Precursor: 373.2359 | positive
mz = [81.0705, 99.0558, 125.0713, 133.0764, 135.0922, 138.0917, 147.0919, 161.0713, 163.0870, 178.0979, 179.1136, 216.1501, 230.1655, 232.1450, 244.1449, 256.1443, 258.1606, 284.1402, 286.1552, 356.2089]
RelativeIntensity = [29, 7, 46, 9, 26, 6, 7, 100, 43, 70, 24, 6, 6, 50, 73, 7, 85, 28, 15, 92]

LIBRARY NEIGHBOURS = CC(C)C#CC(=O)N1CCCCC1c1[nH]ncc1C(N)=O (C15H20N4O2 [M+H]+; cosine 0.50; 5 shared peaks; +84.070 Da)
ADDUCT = [M+H]+
NEUTRAL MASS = 372.2274
FORMULA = C19H28N6O2
PRECURSOR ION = C19H29N6O2+
FRAGMENTS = 356.2089 C19H26N5O2+, 258.1606 C15H20N3O+, 244.1449 C14H18N3O+, 232.1450 C13H18N3O+, 178.0979 C9H12N3O+, 163.0870 C9H11N2O+, 161.0713 C9H9N2O+, 125.0713 C6H9N2O+
NEUTRAL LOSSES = H3N (ammonia) to 356.2089
GROUPS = amide, secondary amine, pyrazole
SMILES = CCc1noc(C2CCC(NCC3CCn4ncc(C(N)=O)c4C3)CC2)n1
INSTRUMENT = Bruker timsTOF Pro 2
COLLISION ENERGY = 40 eV
CCS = 188.2
